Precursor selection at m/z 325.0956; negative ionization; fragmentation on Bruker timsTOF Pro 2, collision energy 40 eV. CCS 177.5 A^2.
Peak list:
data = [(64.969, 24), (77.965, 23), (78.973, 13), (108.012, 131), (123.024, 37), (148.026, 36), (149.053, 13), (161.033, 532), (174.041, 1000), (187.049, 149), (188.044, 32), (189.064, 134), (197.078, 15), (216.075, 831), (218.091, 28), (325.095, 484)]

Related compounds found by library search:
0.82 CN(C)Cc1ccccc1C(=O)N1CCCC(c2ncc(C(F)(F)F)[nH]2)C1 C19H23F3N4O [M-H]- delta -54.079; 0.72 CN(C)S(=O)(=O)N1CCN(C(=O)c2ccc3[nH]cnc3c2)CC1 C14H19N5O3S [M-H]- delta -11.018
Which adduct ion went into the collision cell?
[M-H]-
Possible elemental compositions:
C11H17F3N4O2S (+1.4 ppm), C8H18F4N4O3S (-2.1 ppm), C18H18ClF3 (-6.2 ppm); 63 CHNOPSFCl formulas within 10 ppm
Which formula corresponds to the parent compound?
C11H17F3N4O2S
Precursor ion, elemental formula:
C11H16F3N4O2S-
Elucidated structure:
CN(C)S(=O)(=O)N1CCC(c2nc(C(F)(F)F)c[nH]2)CC1
Name:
N,N-dimethyl-4-[4-(trifluoromethyl)-1H-imidazol-2-yl]piperidine-1-sulfonamide
